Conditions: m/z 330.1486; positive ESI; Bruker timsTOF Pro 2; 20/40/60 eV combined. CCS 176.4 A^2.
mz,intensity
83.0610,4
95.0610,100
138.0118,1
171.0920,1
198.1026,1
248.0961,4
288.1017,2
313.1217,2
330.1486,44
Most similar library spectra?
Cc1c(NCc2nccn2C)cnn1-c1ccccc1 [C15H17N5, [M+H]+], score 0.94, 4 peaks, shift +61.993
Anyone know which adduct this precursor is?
[M+H]+
Formula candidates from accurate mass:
C12H17F2N7O2 (+0.4 ppm), C17H20ClN5 (+1.8 ppm), C15H24FN3S2 (+5.3 ppm), C11H25Cl2N5O2 (+8.5 ppm); 47 CHNOPSFCl formulas within 10 ppm
Formula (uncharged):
C17H20ClN5
MS2 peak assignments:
248.0961 C13H15ClN3+; 95.0610 C5H7N2+; 83.0610 C4H7N2+
Calculate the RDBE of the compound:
10
Substructure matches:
benzene ring, imidazole, pyrazole, aryl chloride
Report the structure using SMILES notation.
C(Nc1cnn(-c2ccccc2Cl)c1C(C)C)c1nccn1C
Structure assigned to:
1-(2-chlorophenyl)-N-[(1-methyl-1H-imidazol-2-yl)methyl]-5-(propan-2-yl)-1H-pyrazol-4-amine
